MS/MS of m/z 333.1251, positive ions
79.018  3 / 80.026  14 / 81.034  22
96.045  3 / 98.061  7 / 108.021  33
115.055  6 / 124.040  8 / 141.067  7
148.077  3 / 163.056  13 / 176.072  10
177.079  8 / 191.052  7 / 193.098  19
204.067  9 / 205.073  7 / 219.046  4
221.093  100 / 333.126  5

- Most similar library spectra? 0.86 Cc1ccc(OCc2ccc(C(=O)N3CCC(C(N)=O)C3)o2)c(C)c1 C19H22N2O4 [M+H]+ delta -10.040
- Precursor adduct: [M+H]+
- Formulas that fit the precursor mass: C10H17FN8O2S (-0.3 ppm), C17H17FN2O4 (+1.8 ppm), C10H25N2O6PS (+2.2 ppm), C12H27Cl2N2O2P (-2.7 ppm), C20H16N2O3 (+5.2 ppm); 75 CHNOPSFCl formulas within 10 ppm
- Determine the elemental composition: C17H17FN2O4
- Determine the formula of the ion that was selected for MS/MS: C17H18FN2O4+
- What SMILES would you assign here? NC(=O)C1CCN(C(=O)c2ccc(COc3ccccc3F)o2)C1
- Instrument: Bruker timsTOF Pro 2
- Collision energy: 20/40/60 eV combined
- CCS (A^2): 176.9
